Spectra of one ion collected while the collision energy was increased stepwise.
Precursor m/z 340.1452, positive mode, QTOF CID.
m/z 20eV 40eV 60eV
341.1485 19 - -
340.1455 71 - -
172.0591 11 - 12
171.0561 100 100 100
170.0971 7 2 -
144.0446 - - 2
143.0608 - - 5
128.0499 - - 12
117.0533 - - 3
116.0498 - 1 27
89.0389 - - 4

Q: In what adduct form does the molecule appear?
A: [M+H]+
Q: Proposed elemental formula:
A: C22H17N3O
Q: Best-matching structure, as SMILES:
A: O=C(Nc1cnc2ccccc2c1)N(c1ccccc1)c1ccccc1
